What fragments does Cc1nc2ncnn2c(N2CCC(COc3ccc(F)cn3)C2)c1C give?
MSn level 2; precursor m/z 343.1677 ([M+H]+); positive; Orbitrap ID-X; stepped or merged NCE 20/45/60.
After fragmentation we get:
strong (>30%): 176.093 343.167
medium (5-30%): 67.054 109.051 114.035 180.082 230.140
weak (<5%): 65.038 81.045 122.071 164.093 202.109
